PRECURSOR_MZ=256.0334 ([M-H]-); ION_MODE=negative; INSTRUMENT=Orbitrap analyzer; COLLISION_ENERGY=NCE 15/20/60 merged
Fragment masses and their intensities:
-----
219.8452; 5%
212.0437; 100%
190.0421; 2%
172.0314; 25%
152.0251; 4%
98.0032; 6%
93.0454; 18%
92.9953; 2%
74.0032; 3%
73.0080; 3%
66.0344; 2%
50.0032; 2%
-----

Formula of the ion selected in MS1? C10H5F3N3O2-
Based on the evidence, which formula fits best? C10H6F3N3O2
Propose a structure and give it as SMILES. O=C(O)c1cnn(-c2ccccn2)c1C(F)(F)F
